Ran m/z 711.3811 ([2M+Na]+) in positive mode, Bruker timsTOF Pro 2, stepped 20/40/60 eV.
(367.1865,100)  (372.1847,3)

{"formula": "C17H24N6O2", "fragments": "367.1865 C17H24N6NaO2+"}
